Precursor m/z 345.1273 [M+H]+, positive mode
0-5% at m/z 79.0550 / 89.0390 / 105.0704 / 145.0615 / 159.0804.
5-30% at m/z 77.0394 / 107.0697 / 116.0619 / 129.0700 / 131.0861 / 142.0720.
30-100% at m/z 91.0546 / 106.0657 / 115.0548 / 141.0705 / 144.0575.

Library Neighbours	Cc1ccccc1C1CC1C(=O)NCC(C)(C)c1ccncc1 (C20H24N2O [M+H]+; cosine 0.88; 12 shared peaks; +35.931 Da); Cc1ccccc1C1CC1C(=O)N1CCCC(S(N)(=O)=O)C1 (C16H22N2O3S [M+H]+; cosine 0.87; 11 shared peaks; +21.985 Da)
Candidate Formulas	C11H20N8OS2 (-0.4 ppm), C18H20N2O3S (+1.6 ppm), C19H13FN6 (+4.2 ppm), C13H26FO5PS (-6.5 ppm), C19H21O4P (+6.6 ppm); 82 CHNOPSFCl formulas within 10 ppm
Formula	C18H20N2O3S
Fragments	144.0575 C10H8O+, 141.0705 C11H9+, 131.0861 C10H11+, 116.0619 C9H8+, 115.0548 C9H7+, 106.0657 C7H8N+, 91.0546 C7H7+, 77.0394 C6H5+
Smiles	Cc1cccc(C2CC2C(=O)Nc2ccc(CS(N)(=O)=O)cc2)c1
Instrument	Bruker timsTOF Pro 2
Collision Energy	60 eV
Ccs	194.7
